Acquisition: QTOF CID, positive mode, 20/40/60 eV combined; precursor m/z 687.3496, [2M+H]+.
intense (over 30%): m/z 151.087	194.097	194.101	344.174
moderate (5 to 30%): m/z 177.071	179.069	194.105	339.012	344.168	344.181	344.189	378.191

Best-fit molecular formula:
C19H25N3OS
Assigned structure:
CC1SCCN(Cc2ccc(C(=O)N(C)C)[nH]2)C1c1ccccc1
Give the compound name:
N,N-dimethyl-5-[(2-methyl-3-phenylthiomorpholin-4-yl)methyl]-1H-pyrrole-2-carboxamide
